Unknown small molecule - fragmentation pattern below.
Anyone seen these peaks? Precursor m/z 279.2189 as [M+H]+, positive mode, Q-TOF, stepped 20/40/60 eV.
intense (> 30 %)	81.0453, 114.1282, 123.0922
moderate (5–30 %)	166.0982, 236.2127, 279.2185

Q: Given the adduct [M+H]+, what is the neutral mass? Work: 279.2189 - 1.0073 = 278.2116 Da.
Against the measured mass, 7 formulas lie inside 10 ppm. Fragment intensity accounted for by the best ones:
C12H27FN4O2 -0.6 ppm, 12%
C13H31N2O2P -2.5 ppm, 12%
C15H26N4O +3.5 ppm, 100%
C8H23FN10 +9.0 ppm, 12%
The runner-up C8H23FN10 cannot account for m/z 166.0982, which C15H26N4O explains as C8H12N3O+.
Fragment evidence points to C15H26N4O; deviation +3.5 ppm, 5 rings plus double bonds.
Fragment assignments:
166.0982 C8H12N3O+, loss of C7H15N
123.0922 C7H11N2+, loss of C8H16N2O
114.1282 C7H16N+, loss of C8H11N3O
81.0453 C4H5N2+, loss of C11H22N2O
Substructures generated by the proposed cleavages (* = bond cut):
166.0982 *C(=O)NCc1ccn(C(C)C)n1
123.0922 *Cc1ccn(C(C)C)n1
114.1282 *N1CC(CC)(CC)C1
81.0453 *Cc1ccn(*)n1
Conclusion: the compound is CCC1(CC)CN(C(=O)NCc2ccn(C(C)C)n2)C1, formula C15H26N4O.
